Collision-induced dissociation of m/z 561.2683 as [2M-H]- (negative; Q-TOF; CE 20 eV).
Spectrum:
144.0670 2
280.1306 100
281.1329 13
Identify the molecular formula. C13H19N3O4. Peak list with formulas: 280.1306 C13H18N3O4-. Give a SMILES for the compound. Cc1n[nH]c(C)c1CC(=O)N1CCOC(CC(=O)O)C1.
